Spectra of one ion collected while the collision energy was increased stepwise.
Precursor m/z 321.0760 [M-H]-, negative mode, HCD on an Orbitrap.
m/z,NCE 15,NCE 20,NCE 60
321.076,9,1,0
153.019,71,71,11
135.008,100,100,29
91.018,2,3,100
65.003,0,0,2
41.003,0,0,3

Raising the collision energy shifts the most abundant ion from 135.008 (C7H3O3-) to 91.018 (C6H3O-).
- Exercise: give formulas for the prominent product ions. 153.019 C7H5O4-, 135.008 C7H3O3-, 91.018 C6H3O-
- Determine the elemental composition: C19H14O5
- Can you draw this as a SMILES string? O=C(COC(=O)c1ccc(O)cc1O)c1ccc2ccccc2c1
